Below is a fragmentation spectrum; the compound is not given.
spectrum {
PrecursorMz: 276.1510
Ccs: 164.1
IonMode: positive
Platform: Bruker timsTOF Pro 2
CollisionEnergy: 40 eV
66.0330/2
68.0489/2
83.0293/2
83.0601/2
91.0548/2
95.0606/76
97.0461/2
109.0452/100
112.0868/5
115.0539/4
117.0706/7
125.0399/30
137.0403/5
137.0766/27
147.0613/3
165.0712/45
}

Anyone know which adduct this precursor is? [M+H]+. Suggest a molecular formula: C15H18FN3O. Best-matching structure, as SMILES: Cc1n[nH]cc1CNC1CCCOc2ccc(F)cc21.
